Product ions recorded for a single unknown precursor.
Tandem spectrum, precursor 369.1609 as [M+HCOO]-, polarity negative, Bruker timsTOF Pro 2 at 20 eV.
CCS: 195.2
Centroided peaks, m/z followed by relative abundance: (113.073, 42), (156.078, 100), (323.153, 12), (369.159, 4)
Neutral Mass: 324.1620
Precursor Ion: C16H25N4O4S-
Fragments: 323.153 C15H23N4O2S-; 156.078 C6H10N3O2-; 113.073 C5H9N2O-
Neutral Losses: CH2O2 (formic acid from the adduct) to 323.153
Formula: C15H24N4O2S
Rdbe: 6
Groups: amide, urea, thiazole
Smiles: C(=O)(CNC(=O)NCCc1nc(C(C)(C)C)cs1)NC1CC1
